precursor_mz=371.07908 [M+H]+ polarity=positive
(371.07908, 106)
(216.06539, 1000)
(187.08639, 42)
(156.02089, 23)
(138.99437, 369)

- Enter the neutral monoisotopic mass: 370.0720
- Which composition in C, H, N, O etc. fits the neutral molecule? C19H15ClN2O4
- Identify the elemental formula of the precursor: C19H16ClN2O4+
- Exercise: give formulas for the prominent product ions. 216.06539 C12H10NO3+; 187.08639 C11H11N2O+; 138.99437 C7H4ClO+
- Proposed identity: rebamipide
- What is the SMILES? O=C(NC(Cc1cc(=O)[nH]c2ccccc12)C(=O)O)c1ccc(Cl)cc1
- MS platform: Orbitrap ID-X
- Which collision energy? NCE 20%
